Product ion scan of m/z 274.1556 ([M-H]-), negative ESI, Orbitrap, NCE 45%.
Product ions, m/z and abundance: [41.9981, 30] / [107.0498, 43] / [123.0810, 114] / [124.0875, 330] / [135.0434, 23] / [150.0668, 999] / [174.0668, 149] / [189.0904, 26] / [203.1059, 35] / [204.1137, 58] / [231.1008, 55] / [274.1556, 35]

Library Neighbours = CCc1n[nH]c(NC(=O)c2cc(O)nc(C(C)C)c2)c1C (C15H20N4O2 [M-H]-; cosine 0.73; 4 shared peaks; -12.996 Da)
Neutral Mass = 275.1634
Candidate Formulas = C10H22ClN7 (+1.3 ppm), C15H21N3O2 (-1.8 ppm), C10H21F4N3O (+2.9 ppm), C8H18FN9O (+3.8 ppm), C8H21N9S (-4.3 ppm)
Formula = C15H21N3O2
Fragments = 231.1008 C12H13N3O2-, 204.1137 C11H14N3O-, 203.1059 C11H13N3O-, 174.0668 C9H8N3O-, 150.0668 C7H8N3O-, 124.0875 C6H10N3-, 123.0810 C8H11O-, 107.0498 C7H7O-
Name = N-(3-ethyl-4-methyl-1H-pyrazol-5-yl)-2-methyl-5-(propan-2-yl)furan-3-carboxamide
Smiles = CCc1[nH]nc(NC(=O)c2cc(C(C)C)oc2C)c1C
